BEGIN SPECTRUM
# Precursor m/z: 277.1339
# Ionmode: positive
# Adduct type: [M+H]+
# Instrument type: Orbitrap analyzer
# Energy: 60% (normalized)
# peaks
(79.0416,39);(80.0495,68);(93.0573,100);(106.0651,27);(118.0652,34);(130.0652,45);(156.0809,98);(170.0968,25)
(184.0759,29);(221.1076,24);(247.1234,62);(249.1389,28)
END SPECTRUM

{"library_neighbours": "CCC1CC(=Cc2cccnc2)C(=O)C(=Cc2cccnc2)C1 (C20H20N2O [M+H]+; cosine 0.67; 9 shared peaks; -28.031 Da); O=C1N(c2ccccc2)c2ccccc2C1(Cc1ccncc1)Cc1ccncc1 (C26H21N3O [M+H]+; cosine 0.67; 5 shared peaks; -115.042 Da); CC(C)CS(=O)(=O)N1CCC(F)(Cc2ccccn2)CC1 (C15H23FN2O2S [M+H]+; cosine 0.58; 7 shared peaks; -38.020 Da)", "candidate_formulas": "C18H16N2O (+1.3 ppm), C10H17F5N2O (+1.9 ppm), C15H17FN2O2 (-2.8 ppm), C6H19F2N6O2P (-3.2 ppm), C7H19ClF2N6O (-3.9 ppm); 10 CHNOPSFCl formulas within 5 ppm", "formula": "C18H16N2O", "precursor_ion": "C18H17N2O+", "fragments": "247.1234 C17H15N2+; 156.0809 C11H10N+; 130.0652 C9H8N+; 80.0495 C5H6N+; 79.0416 C5H5N+", "groups": "ketone, pyridine", "name": "SC66", "smiles": "n1ccc(C=C2CCCC(=Cc3ccncc3)C2=O)cc1"}
